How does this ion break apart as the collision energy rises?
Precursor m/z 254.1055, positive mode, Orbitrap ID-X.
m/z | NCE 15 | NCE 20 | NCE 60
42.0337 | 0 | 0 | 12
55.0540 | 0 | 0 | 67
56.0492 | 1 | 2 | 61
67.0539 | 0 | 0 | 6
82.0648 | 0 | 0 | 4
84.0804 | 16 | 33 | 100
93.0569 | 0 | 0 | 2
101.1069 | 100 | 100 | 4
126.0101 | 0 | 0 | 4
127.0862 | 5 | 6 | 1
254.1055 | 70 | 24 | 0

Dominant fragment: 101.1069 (C5H13N2+) at low energy, 84.0804 (C5H10N+) at high energy.
- How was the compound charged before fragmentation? [M+H]+
- Label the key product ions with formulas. 101.1069 C5H13N2+, 84.0804 C5H10N+, 56.0492 C3H6N+, 55.0540 C4H7+, 42.0337 C2H4N+
- Identify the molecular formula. C12H16ClN3O
- Best-matching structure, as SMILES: N(C(=O)Nc1cccc(Cl)c1)C1CCNCC1
